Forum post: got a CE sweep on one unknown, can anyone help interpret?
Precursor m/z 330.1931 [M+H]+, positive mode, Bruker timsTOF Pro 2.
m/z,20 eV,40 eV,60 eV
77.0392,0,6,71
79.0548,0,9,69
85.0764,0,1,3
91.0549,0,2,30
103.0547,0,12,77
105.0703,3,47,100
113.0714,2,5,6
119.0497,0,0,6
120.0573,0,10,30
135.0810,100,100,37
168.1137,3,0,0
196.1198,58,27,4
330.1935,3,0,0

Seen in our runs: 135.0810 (C9H11O+) tops the low-energy scan, 105.0703 (C8H9+) tops the high-energy scan.
Which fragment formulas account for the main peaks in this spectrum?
196.1198 C8H14N5O+, 135.0810 C9H11O+, 105.0703 C8H9+, 103.0547 C8H7+, 91.0549 C7H7+, 79.0548 C6H7+, 77.0392 C6H5+
Formula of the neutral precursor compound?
C17H23N5O2
Suggested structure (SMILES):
COc1cccc(C(C)N2CCN(C(=O)c3cnnn3C)CC2)c1
